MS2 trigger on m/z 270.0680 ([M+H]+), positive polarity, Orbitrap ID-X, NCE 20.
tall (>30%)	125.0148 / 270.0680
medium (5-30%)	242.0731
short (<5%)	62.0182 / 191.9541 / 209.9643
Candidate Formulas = C16H12ClNO (-0.1 ppm), C9H11F4N3S (-1.0 ppm), C6H10ClF2N7O (+1.4 ppm), C11H12ClF4N (+4.8 ppm); 14 CHNOPSFCl formulas within 5 ppm
Formula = C16H12ClNO
Fragments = 242.0731 C15H13ClN+, 125.0148 C7H6Cl+
Neutral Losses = CO (carbon monoxide) to 242.0731
Class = Organoheterocyclic compounds > Indoles and derivatives > N-alkylindoles
Name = Oncrasin-1
Smiles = O=Cc1cn(Cc2ccc(Cl)cc2)c2ccccc12
